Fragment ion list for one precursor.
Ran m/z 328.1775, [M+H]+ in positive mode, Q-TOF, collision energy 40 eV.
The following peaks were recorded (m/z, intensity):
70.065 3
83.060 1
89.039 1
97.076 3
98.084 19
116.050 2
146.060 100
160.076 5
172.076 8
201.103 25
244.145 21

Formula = C17H21N5O2
Smiles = COc1cc(CN2CCN(C)C(c3nc(C)no3)C2)ccc1C#N
